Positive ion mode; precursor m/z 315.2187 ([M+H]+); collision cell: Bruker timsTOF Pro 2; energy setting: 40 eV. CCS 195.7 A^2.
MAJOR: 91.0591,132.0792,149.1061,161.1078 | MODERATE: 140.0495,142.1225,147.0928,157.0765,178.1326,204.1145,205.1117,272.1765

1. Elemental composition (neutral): C18H26N4O
2. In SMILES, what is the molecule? CN(C)c1nccc2c1CN(C(=O)C1CC3CC(N)C3C1)CC2
